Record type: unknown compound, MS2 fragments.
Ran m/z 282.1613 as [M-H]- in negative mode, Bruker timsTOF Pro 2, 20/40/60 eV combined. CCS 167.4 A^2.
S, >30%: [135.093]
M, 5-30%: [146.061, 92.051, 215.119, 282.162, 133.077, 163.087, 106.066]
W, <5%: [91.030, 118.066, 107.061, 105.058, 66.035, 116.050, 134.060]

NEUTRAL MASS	283.1685
PRECURSOR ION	C17H20N3O-
FRAGMENTS	215.119 C13H15N2O-; 163.087 C9H11N2O-; 146.061 C9H8NO-; 135.093 C8H11N2-; 133.077 C8H9N2-; 106.066 C7H8N-; 92.051 C6H6N-; 91.030 C5H3N2-
FORMULA	C17H21N3O
SMILES	O=C(CCN1CCCC1c1ccc[nH]1)Nc1ccccc1
